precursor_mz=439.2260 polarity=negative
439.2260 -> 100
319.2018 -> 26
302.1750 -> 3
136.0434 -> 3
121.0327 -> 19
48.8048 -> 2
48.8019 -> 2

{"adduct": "[M-H]-", "candidate_formulas": "C28H31F3O (+1.3 ppm), C22H33FN2O6 (+2.3 ppm), C22H36N2O5S (-2.8 ppm), C12H31F3N8O6 (+3.2 ppm), C18H32N8O3S (+3.3 ppm); 57 CHNOPSFCl formulas within 5 ppm", "formula": "C22H36N2O5S", "rdbe": "6", "groups": "carboxylic acid; secondary amine; sulfonamide; benzene ring; piperidine", "smiles": "CCCCS(=O)(=O)NC(Cc1ccc(OCCCCC2CCNCC2)cc1)C(=O)O", "name": "tirofiban", "instrument": "Orbitrap ID-X", "collision_energy": "NCE 20%"}
